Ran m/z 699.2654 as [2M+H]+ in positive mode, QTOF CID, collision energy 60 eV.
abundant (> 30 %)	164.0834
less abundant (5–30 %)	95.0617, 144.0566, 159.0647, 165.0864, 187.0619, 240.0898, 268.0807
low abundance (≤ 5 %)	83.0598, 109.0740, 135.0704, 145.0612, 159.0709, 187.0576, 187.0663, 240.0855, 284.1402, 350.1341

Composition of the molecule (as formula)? C17H15N7O2
State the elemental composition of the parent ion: C34H31N14O4+
Main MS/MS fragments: 187.0619 C9H7N4O+, 164.0834 C8H10N3O+, 144.0566 C8H6N3+, 95.0617 C5H7N2+
Equivalents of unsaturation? 14
Substructures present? amide; benzene ring; pyrazole
Deduced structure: Cc1cnn(Cc2cc(C(=O)Nc3cccc(-c4nnc[nH]4)c3)no2)c1
